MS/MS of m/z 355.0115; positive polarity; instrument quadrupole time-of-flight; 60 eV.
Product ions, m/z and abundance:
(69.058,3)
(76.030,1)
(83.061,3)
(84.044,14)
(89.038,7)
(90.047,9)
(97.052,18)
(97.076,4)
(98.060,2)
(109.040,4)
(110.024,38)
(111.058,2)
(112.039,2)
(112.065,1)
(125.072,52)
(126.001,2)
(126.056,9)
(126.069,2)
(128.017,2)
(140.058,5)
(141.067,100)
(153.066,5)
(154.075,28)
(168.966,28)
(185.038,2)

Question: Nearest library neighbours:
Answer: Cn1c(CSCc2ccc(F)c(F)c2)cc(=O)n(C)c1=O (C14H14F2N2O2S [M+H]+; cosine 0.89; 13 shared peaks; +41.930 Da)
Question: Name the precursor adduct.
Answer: [M+H]+
Question: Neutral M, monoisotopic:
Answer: 354.0038
Question: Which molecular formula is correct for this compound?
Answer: C14H15BrN2O2S
Question: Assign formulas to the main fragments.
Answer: 168.966 C7H6Br+; 154.075 C7H10N2O2+; 141.067 C6H9N2O2+; 140.058 C6H8N2O2+; 125.072 C6H9N2O+; 110.024 C5H4NO2+; 90.047 C7H6+; 89.038 C7H5+
Question: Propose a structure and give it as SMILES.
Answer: Cn1c(CSCc2cccc(Br)c2)cc(=O)n(C)c1=O
